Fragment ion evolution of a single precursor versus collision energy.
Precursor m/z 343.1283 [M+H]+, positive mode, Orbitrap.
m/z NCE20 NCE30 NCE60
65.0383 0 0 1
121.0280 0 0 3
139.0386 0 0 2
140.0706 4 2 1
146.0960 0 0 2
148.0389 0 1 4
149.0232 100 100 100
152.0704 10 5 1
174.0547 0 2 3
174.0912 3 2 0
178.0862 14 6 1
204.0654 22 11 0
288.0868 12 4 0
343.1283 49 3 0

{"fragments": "204.0654 C11H10NO3+; 178.0862 C10H12NO2+; 152.0704 C8H10NO2+; 149.0232 C8H5O3+", "formula": "C18H18N2O5", "smiles": "Cc1cc(OC2CN(C(=O)c3ccc4c(c3)OCO4)C2)cc(=O)n1C"}
